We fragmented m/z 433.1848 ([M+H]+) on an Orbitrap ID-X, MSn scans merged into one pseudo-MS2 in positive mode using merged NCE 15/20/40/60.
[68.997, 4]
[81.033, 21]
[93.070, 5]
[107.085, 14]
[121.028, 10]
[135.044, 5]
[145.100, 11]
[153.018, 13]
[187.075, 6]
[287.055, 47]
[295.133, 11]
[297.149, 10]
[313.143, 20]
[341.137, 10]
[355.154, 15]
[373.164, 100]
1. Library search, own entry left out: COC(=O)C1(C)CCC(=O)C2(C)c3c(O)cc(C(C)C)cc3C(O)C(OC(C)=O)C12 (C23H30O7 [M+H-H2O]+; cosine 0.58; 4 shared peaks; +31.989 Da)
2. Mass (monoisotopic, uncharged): 432.1784
3. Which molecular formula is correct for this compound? C23H28O8
4. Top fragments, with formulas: 373.164 C21H25O6+, 355.154 C21H23O5+, 313.143 C19H21O4+, 107.085 C8H11+, 81.033 C5H5O+
5. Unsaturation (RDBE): 10
6. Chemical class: Lipids and lipid-like molecules / Prenol lipids
7. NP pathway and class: Terpenoids / Diterpenoids
8. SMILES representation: COC(=O)C1CC(OC(C)=O)C(=O)C2C1(C)CCC1C(=O)OC(c3ccoc3)CC12C
9. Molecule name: Salvinorin A
10. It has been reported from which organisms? Salvia divinorum
